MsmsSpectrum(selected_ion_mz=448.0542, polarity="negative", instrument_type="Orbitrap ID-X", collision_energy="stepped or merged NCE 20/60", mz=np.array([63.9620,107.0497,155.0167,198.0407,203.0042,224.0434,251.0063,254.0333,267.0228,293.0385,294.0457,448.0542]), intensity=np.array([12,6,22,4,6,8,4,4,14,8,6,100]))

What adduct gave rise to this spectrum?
[M-H]-
Monoisotopic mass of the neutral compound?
449.0633
Can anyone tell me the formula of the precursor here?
C18H12F6N3O2S-
Give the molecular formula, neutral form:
C18H13F6N3O2S
Which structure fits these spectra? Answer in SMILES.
c1(C)ccc(S(=O)(=O)Nc2ccc(-n3nc(C(F)(F)F)cc3C(F)(F)F)cc2)cc1
What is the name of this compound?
Pyr10
